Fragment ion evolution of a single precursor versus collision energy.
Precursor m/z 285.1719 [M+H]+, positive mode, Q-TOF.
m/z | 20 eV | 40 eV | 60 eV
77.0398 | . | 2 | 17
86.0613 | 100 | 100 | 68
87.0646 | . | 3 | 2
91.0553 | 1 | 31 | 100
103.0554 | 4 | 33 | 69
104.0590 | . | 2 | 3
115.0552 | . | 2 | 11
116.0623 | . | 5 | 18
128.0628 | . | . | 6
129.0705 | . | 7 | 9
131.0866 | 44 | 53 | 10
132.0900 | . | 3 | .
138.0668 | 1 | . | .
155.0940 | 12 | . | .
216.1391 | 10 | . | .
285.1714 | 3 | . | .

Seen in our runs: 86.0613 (C4H8NO+) tops the low-energy scan, 91.0553 (C7H7+) tops the high-energy scan.
Key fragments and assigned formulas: 216.1391 C14H18NO+, 155.0940 C6H11N4O+, 131.0866 C10H11+, 116.0623 C9H8+, 115.0552 C9H7+, 103.0554 C8H7+, 91.0553 C7H7+, 86.0613 C4H8NO+
Assigned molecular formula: C16H20N4O
Structural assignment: c1cccc(C2(NC(=O)CCCn3cncn3)CCC2)c1
